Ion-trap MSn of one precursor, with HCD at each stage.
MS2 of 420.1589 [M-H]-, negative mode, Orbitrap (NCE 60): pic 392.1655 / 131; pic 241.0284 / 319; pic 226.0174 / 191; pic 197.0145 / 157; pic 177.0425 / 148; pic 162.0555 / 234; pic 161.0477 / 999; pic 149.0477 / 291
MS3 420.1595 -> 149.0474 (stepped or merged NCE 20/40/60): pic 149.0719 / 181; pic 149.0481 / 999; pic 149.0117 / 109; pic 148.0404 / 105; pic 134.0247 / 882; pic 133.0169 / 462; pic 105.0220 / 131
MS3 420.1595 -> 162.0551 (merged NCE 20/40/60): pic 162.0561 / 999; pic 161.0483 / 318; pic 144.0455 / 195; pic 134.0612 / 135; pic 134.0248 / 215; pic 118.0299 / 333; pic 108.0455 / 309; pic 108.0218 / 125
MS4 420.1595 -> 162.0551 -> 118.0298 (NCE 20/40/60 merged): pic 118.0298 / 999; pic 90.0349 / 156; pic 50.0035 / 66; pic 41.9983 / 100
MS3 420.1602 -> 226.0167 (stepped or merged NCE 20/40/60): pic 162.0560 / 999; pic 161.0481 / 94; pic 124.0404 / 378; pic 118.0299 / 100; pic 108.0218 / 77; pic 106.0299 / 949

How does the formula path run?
C20H26N3O5S- -(C12H19N2O3S)-> C8H7NO2-
C20H26N3O5S- -(C11H18N2O3S)-> C9H8NO2- -(C2H4O)-> C7H4NO-
C20H26N3O5S- -(C11H18N2O)-> C9H8NO4S-
MolecularFormula: C20H27N3O5S. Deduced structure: CC1Oc2ccc(S(=O)(=O)N3CCC(C(=O)NC4CCCC4)CC3)cc2NC1=O. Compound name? N-cyclopentyl-1-[(2-methyl-3-oxo-3,4-dihydro-2H-1,4-benzoxazin-6-yl)sulfonyl]piperidine-4-carboxamide.
